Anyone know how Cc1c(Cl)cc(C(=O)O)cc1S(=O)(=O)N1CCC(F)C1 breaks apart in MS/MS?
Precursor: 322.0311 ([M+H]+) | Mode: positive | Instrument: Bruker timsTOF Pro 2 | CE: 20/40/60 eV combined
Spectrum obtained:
BEGIN PEAKS
  70.065; 2
  77.039; 37
  88.056; 32
  89.038; 2
  105.034; 3
  113.016; 15
  123.000; 7
  125.015; 3
  141.011; 97
  150.995; 2
  169.006; 100
  187.016; 5
  197.012; 35
  232.968; 31
  302.026; 33
  322.032; 94
END PEAKS
CCS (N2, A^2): 166.9
